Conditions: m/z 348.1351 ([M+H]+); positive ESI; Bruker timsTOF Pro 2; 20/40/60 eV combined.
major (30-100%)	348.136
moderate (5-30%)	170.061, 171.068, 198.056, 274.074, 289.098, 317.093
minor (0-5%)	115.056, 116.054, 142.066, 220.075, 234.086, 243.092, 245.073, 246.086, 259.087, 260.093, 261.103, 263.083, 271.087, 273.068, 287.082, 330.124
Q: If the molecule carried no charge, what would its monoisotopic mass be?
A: 347.1270
Q: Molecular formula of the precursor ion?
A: C20H18N3O3+
Q: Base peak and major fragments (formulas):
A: 317.093 C19H13N2O3+; 289.098 C18H13N2O2+; 287.082 C18H11N2O2+; 261.103 C17H13N2O+; 198.056 C12H8NO2+; 171.068 C11H9NO+; 170.061 C11H8NO+; 142.066 C10H8N+
Q: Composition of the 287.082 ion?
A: C18H11N2O2+
Q: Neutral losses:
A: CH5N (methylamine) to 317.093
Q: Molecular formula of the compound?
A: C20H17N3O3
Q: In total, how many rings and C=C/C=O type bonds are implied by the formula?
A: 14
Q: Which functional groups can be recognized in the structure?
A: amide, benzene ring, pyridine
Q: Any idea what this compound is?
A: N-methyl-3-[3-(pyridin-4-yloxy)benzamido]benzamide
Q: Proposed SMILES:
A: CNC(=O)c1cccc(NC(=O)c2cccc(Oc3ccncc3)c2)c1
